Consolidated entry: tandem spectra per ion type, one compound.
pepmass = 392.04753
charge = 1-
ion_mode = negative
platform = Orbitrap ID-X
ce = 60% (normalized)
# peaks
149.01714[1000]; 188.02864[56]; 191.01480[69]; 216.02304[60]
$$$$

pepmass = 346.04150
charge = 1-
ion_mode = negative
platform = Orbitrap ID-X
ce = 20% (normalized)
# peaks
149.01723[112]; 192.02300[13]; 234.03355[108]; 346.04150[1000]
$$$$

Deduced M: 347.0493 from 392.04753 as [M+HCOO]-, 347.0488 from 346.04150 as [M-H]-.
{"formula": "C16H14ClN3O2S", "fragments": "from the [M-H]- precursor, 234.03355 C10H8N3O2S-; 149.01723 C7H5N2S-", "smiles": "n1cc(C(=O)NCC(O)c2cccc(Cl)c2)c(-c2ccsc2)[nH]1"}
